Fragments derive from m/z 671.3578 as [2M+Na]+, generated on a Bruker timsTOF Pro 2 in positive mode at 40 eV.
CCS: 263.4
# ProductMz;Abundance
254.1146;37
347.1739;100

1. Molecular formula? C20H24N2O2
2. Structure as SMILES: CC(C(=O)N1CCC(O)(Cc2ccccn2)CC1)c1ccccc1
